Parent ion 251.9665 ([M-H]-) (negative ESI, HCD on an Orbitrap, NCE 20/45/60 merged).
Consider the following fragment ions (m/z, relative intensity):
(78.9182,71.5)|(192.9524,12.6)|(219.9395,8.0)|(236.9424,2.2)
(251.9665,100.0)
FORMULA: C10H8BrNO2
CLASS: Organoheterocyclic compounds > Indoles and derivatives
SMILES: COC(=O)c1c[nH]c2cc(Br)ccc12
NAME: Methyl 6-bromo-1H-indole-3-carboxylate
REPORTED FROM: Iotrochota purpurea
